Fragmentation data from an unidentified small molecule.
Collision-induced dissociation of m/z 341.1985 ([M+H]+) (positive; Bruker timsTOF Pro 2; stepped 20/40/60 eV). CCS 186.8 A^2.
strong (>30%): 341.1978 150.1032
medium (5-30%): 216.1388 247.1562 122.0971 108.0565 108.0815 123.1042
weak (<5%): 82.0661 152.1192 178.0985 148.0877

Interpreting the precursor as [M+H]+ gives M = 341.1985 - 1.0073, i.e. 340.1912 Da.
Accurate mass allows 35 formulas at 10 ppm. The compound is C19H24N4O2 (+3.8 ppm, 10 rings plus double bonds).
Major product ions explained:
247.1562 C13H19N4O+, loss of C6H6O
216.1388 C14H18NO+, loss of C5H7N3O
150.1032 C8H12N3+, loss of C11H13NO2
123.1042 C8H13N+, loss of C11H12N3O2
122.0971 C8H12N+, loss of C11H13N3O2
108.0815 C7H10N+, loss of C12H15N3O2
108.0565 C5H6N3+, loss of C14H19NO2
Substructure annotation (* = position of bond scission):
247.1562 *C1CCN(C2CCCN(c3cnn(C)c3)C2=O)C1
216.1388 *CCCC(*)N1CCC(Oc2ccccc2)C1
108.0565 *CN(*)c1cnn(C)c1
Annotation: Cn1cc(N2CCCC(N3CCC(Oc4ccccc4)C3)C2=O)cn1, C19H24N4O2
